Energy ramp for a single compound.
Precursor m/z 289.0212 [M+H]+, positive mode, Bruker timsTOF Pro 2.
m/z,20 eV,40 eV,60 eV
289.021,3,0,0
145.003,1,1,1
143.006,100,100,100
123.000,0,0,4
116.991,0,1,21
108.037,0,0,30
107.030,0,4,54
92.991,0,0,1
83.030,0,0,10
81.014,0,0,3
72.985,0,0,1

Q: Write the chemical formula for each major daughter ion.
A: 143.006 C7H5ClF+, 108.037 C7H5F+, 107.030 C7H4F+
Q: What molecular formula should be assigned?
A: C11H10ClFN2O2S
Q: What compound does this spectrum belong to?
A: 1-[(3-chloro-4-fluorophenyl)methyl]-2-methanesulfonyl-1H-imidazole
Q: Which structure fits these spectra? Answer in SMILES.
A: CS(=O)(=O)c1nccn1Cc1ccc(F)c(Cl)c1
